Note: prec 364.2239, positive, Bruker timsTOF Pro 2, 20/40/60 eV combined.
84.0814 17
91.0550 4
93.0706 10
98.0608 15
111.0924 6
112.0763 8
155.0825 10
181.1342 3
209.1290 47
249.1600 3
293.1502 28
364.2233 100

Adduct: [M+H]+
Formula: C19H29N3O4
Precursor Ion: C19H30N3O4+
Name: rac-(1R,5R,6R)-6-[1-(pyrrolidine-1-carbonyl)piperidine-3-amido]bicyclo[3.2.0]heptane-3-carboxylic acid
Smiles: O=C(O)C1CC2CC(NC(=O)C3CCCN(C(=O)N4CCCC4)C3)C2C1
